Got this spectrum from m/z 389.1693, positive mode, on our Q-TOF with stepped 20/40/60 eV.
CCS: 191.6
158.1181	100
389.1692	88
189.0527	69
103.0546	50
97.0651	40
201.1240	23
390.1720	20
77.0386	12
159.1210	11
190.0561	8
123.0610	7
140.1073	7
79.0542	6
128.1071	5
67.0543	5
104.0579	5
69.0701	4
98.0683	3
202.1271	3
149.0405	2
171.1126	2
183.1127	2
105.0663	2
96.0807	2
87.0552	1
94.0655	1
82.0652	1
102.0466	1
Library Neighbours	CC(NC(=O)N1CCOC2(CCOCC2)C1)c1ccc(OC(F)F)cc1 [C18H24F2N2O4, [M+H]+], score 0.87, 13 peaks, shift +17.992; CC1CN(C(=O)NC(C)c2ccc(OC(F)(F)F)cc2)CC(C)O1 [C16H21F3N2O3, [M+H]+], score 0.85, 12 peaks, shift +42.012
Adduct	[M+H]+
Formula	C18H23F3N2O4
Smiles	N1(C(=O)NC(C)c2ccc(OC(F)(F)F)cc2)CCOC2(CCOCC2)C1
